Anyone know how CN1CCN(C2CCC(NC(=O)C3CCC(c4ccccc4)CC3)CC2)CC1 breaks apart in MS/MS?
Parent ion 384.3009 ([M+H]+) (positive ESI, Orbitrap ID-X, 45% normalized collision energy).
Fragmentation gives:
>30%: 101.107 [C5H13N2+] | 5-30%: 204.139 [C13H18NO+], 81.070 [C6H9+], 384.302 [C24H38N3O+], 284.202 [C19H26NO+], 98.096 [C6H12N+], 159.117 [C12H15+], 91.054 [C7H7+], 181.170 [C11H21N2+], 58.065 [C3H8N+], 56.049 [C3H6N+], 198.197 [C11H24N3+], 99.092 [C5H11N2+]
